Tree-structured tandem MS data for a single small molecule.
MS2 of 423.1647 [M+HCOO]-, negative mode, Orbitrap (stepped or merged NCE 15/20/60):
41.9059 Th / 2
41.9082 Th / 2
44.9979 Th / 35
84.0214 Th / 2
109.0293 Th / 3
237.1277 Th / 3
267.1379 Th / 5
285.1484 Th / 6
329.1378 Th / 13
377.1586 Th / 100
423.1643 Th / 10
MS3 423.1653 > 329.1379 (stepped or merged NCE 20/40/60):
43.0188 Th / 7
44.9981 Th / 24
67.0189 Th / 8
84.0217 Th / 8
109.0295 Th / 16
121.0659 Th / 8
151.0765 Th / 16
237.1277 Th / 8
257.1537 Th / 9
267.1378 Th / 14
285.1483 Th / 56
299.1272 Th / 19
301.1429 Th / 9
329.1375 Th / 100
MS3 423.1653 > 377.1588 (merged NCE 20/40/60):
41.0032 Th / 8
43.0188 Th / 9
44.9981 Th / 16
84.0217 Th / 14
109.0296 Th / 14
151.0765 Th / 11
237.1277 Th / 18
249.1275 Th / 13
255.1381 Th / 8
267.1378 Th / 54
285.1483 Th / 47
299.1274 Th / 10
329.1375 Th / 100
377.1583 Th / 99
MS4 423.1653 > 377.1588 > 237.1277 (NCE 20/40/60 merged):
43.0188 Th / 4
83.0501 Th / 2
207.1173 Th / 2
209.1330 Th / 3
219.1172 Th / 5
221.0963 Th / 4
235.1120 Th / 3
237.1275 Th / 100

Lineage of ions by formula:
C21H27O9- -(C2H6O4)-> C19H21O5-
C21H27O9- -(CH2O2)-> C20H25O7-
Question: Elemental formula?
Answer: C20H26O7
Question: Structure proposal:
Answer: CC1CC2OCC3(O)CCC(O)C(C14CC(c1ccoc1)OC4=O)C23CO
Question: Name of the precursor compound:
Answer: challenge-201
